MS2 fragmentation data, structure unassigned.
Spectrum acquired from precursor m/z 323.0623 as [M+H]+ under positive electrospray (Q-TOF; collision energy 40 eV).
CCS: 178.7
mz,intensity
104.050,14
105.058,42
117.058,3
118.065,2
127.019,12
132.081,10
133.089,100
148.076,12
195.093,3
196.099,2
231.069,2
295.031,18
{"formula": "C15H15ClN2O2S", "rdbe": "9", "smiles": "O=S(=O)(Nc1cccc(Cl)c1)c1ccc2c(c1)CCCN2"}
